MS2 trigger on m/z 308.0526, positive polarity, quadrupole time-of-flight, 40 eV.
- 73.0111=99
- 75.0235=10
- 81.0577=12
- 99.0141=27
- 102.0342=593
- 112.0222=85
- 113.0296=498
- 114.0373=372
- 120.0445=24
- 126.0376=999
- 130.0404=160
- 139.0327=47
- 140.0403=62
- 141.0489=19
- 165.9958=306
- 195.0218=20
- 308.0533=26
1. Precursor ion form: [M+H]+
2. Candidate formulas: C13H13N3O2S2 (+1.3 ppm), C9H9F3N5O2P (+2.4 ppm), C9H13ClF3NO5 (+6.2 ppm), C17H9NO5 (-9.0 ppm); 70 CHNOPSFCl formulas within 10 ppm
3. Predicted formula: C13H13N3O2S2
4. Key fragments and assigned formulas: 165.9958 C7H4NO2S+; 126.0376 C6H8NS+; 114.0373 C5H8NS+; 113.0296 C5H7NS+; 102.0342 C7H4N+
5. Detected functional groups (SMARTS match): nitrile; sulfonamide; benzene ring; thiazole
6. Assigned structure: c1(C#N)cccc(S(=O)(=O)NCCc2nc(C)cs2)c1
